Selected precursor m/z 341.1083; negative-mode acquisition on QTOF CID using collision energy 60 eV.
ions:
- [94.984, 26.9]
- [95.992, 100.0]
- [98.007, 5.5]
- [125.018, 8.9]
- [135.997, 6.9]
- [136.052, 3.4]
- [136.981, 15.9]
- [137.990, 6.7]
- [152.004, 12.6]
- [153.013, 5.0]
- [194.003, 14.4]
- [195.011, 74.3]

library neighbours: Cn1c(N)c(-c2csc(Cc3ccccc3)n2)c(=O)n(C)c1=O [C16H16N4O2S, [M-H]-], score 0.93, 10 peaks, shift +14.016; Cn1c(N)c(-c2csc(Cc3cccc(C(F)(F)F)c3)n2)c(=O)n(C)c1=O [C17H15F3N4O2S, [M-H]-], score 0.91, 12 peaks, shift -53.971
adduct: [M-H]-
neutral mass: 342.1150
formula: C17H18N4O2S
fragments: 136.052 C6H6N3O-, 98.007 C4H4NS-, 95.992 C4H2NS-, 94.984 C4HNS-
rdbe: 11
smiles: s1cc(-c2c(N)n(C)c(=O)n(C)c2=O)nc1Cc1cccc(C)c1
